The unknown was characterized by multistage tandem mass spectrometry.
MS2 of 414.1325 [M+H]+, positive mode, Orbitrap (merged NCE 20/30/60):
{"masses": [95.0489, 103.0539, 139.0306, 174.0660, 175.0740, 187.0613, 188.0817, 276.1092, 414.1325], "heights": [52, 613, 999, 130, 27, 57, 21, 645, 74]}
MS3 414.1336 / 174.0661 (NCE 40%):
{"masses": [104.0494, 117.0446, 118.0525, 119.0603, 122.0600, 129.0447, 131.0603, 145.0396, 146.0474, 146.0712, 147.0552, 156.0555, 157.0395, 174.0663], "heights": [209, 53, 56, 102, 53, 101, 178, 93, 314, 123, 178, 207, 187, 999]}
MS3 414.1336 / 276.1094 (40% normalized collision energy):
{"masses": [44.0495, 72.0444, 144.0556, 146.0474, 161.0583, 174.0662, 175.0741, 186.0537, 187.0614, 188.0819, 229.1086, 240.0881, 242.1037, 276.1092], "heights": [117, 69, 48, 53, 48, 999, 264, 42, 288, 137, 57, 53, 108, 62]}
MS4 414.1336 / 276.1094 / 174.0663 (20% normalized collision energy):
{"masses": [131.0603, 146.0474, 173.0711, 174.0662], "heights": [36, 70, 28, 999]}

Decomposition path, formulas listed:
C20H21ClN5O3+, minus C11H13ClN2O2 gives C9H8N3O+
C20H21ClN5O3+, minus C8H7Cl gives C12H14N5O3+, minus C3H6N2O2 gives C9H8N3O+
Question: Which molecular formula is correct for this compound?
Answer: C20H20ClN5O3
Question: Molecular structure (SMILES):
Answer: CC(c1ccccc1Cl)N1CCN(c2cc3nc[nH]c(=O)c3cc2[N+](=O)[O-])CC1
